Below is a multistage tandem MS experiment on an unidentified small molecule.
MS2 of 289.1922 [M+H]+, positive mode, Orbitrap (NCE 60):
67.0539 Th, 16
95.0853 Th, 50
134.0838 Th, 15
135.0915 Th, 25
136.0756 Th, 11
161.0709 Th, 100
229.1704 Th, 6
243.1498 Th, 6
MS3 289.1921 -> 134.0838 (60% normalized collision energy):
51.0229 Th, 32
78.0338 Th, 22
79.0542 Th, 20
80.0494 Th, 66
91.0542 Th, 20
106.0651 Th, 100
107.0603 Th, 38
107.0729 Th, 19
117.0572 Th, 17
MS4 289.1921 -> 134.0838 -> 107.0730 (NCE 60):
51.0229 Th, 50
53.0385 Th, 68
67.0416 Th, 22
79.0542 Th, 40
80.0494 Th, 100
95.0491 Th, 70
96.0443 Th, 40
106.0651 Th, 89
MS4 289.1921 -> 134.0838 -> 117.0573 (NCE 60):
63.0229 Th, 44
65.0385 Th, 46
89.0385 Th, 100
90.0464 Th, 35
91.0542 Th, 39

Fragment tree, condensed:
C17H25N2O2+ -(C9H15O2)-> C8H10N2+ -(CHN)-> C7H9N+
C17H25N2O2+ -(C9H15O2)-> C8H10N2+ -(H3N)-> C8H7N+
{"formula": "C17H24N2O2", "smiles": "COCC1(C(=O)Nc2cnc3c(c2)CCC3)CCCCC1"}
